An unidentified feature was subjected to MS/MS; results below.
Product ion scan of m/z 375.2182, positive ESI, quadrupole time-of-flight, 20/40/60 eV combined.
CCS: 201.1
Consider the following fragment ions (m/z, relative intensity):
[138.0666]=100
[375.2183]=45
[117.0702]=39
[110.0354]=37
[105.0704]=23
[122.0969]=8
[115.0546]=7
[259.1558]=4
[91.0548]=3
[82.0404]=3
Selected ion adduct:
[M+H]+
Any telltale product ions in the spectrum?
91.0548 = benzyl/tropylium
Formula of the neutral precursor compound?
C23H26N4O
What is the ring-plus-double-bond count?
13
Detected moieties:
urea; benzene ring; pyrazole
Structure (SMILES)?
CCn1cc(NC(=O)N(Cc2ccc(C)cc2)C2CCc3ccccc32)cn1
